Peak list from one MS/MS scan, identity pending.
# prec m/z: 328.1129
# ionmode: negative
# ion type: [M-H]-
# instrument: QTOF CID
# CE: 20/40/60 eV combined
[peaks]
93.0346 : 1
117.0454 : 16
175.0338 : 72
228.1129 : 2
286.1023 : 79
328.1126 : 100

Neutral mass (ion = [M-H]-): 328.1129 + 1.0073 = 329.1202 Da.
Accurate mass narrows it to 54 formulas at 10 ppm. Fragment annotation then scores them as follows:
C17H19N3O2S +1.2 ppm, 100%
C12H20ClN7S +3.7 ppm, 100%
C14H17F2N3O4 +4.4 ppm, 100%
C14H18ClF2N5 -5.2 ppm, 100%
Equal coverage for C17H19N3O2S and C12H20ClN7S in the MS/MS; the formula we report is C17H19N3O2S (+1.2 ppm, RDBE 10).
Product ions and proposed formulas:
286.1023 C15H16N3OS-, loss of ketene (C2H2O)
175.0338 C9H7N2S-, loss of C8H11NO2
Assign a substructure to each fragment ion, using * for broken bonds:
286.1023 *N1CCC(C(=O)Nc2cccc(-c3nccs3)c2)CC1
175.0338 *Nc1cccc(-c2nccs2)c1
The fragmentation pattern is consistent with CC(=O)N1CCC(C(=O)Nc2cccc(-c3nccs3)c2)CC1, formula C17H19N3O2S.
